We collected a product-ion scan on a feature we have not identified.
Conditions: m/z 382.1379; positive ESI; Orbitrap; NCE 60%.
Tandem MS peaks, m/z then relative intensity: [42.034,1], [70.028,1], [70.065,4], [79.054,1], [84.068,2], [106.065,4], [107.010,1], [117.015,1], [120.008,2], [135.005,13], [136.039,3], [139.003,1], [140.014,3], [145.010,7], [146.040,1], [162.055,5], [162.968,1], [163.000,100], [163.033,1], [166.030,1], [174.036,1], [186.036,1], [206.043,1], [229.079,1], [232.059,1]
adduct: [M+H]+
formula: C18H18F3N3O3
smiles: Cc1ccc(NC(=O)N2CCN(C(=O)c3ccoc3C(F)(F)F)CC2)cc1
